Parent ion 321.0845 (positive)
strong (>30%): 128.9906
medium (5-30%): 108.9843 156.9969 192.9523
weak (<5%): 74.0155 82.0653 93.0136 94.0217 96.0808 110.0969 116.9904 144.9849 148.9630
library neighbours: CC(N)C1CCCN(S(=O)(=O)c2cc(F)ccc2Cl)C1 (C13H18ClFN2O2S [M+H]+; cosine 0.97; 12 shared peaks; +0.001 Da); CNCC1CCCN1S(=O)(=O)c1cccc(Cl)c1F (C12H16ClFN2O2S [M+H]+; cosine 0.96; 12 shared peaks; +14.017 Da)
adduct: [M+H]+
formula: C13H18ClFN2O2S
smiles: CC(N)C1CCCN(S(=O)(=O)c2cccc(Cl)c2F)C1
instrument: Bruker timsTOF Pro 2
collision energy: 60 eV
ccs: 169.5
